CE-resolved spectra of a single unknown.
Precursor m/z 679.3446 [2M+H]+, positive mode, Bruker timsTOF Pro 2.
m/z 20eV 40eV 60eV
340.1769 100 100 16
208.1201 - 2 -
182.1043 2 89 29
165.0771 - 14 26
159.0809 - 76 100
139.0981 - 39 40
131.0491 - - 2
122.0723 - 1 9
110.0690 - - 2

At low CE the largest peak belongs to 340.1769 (C18H22N5O2+); by high CE, 159.0809 (C11H11O+) is largest.
FRAGMENTS	340.1769 C18H22N5O2+; 182.1043 C7H12N5O+; 165.0771 C7H9N4O+; 159.0809 C11H11O+; 139.0981 C6H11N4+
FORMULA	C18H21N5O2
SMILES	Cc1c(C(C)NC(=O)NCc2nnc3n2CCC3)oc2ccccc12
NAME	1-[1-(3-methyl-1-benzofuran-2-yl)ethyl]-3-({5H,6H,7H-pyrrolo[2,1-c][1,2,4]triazol-3-yl}methyl)urea
